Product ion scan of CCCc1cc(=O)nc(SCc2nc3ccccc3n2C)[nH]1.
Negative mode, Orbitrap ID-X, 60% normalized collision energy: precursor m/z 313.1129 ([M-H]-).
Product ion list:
{"mz": [57.975, 41.998, 181.043, 131.060, 140.004, 137.071, 177.048, 187.019], "intensity": [100, 38, 15, 13, 12, 9, 6, 5]}
